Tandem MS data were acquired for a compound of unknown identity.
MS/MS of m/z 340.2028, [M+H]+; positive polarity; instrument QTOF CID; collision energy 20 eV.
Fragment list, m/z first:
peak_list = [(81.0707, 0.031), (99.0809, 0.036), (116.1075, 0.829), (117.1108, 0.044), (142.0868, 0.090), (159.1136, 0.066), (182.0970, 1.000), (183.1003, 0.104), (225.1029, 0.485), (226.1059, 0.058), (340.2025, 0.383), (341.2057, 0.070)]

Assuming [M+H]+, subtracting the adduct gives 340.2028 - 1.0073 = 339.1955 Da for the neutral.
Filtering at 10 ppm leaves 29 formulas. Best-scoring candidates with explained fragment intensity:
C11H27FN7O2P +2.2 ppm, 93%
C20H25N3O2 +2.5 ppm, 93%
C10H23F2N9O2 +3.7 ppm, 93%
Coverage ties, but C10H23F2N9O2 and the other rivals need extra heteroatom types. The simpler C20H25N3O2 is right (+2.5 ppm; RDBE 10).
Diagnostic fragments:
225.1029 C14H13N2O+, loss of C6H13NO
182.0970 C13H12N+, loss of C7H14N2O2
159.1136 C7H15N2O2+, loss of C13H11N
142.0868 C7H12NO2+, loss of C13H14N2
116.1075 C6H14NO+, loss of C14H12N2O
The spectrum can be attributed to 3-[2-(oxolan-2-yl)ethyl]-1-{1-[4-(pyridin-3-yl)phenyl]ethyl}urea, C20H25N3O2, c1ccc(-c2ccc(C(C)NC(=O)NCCC3CCCO3)cc2)cn1.
